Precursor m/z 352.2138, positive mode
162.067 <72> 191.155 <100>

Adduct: [M+H]+
Formula: C20H25N5O
Fragments: 191.155 C12H19N2+, 162.067 C8H8N3O+
Smiles: c1(C)c(C)cccc1N1CCN(C(=O)Nc2ccc(C3CC3)nn2)CC1
Instrument: Bruker timsTOF Pro 2
Collision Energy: 20 eV
Ccs: 197.9
